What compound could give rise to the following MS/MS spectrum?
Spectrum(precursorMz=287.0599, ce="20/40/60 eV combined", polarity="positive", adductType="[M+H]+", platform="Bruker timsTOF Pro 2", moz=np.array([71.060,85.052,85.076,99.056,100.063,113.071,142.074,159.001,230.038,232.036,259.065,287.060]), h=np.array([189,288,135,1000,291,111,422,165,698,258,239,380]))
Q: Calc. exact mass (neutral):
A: 286.0520
Q: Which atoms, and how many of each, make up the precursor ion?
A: C12H13ClFN2O3+
Q: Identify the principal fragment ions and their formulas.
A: 230.038 C10H10ClFNO2+; 142.074 C6H10N2O2+; 100.063 C4H8N2O+; 99.056 C4H7N2O+; 85.052 C4H7NO+
Q: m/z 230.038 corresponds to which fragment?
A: C10H10ClFNO2+
Q: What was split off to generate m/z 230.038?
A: C2H3NO
Q: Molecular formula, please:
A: C12H12ClFN2O3
Q: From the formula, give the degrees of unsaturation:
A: 7
Q: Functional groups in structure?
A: amide; lactam; benzene ring; piperazine; aryl fluoride; aryl chloride
Q: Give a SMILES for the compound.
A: O=C1CN(C(=O)COc2ccc(F)cc2Cl)CCN1
Q: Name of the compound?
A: 4-[2-(2-chloro-4-fluorophenoxy)acetyl]piperazin-2-one
